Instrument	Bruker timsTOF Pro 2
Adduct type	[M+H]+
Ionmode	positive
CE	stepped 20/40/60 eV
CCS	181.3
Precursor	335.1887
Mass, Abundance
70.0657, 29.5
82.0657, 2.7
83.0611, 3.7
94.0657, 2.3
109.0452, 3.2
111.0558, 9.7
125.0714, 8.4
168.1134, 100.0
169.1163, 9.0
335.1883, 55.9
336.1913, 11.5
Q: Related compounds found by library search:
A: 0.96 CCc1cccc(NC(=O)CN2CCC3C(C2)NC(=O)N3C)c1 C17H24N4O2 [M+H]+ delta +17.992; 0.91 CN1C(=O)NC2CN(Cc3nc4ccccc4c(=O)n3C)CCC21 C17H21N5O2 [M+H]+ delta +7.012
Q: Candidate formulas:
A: C8H25F2N8O2P (+2.4 ppm), C17H23FN4O2 (+2.8 ppm), C14H27FN4O2S (-7.3 ppm); 30 CHNOPSFCl formulas within 10 ppm
Q: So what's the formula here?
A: C17H23FN4O2
Q: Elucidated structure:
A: CN(Cc1ccccc1F)C(=O)CN1CCC2C(C1)NC(=O)N2C
